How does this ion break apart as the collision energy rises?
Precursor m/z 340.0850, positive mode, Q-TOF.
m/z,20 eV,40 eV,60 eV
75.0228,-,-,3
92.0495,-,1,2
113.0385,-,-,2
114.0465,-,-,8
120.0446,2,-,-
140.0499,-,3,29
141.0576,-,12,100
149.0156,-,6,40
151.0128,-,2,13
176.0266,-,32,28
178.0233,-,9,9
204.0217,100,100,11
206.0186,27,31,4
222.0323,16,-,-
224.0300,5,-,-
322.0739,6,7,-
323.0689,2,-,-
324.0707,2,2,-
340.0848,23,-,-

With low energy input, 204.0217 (C11H7ClNO+) is the prominent product ion; with high energy input, 141.0576 (C10H7N+) is.
Q: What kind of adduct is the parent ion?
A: [M+H]+
Q: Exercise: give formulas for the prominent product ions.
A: 204.0217 C11H7ClNO+; 176.0266 C10H7ClN+; 141.0576 C10H7N+; 140.0499 C10H6N+
Q: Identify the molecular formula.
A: C18H14ClN3O2
Q: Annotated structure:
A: Cc1ccc2cc(Cl)cc(C(=O)Nc3cccc(C(N)=O)c3)c2n1
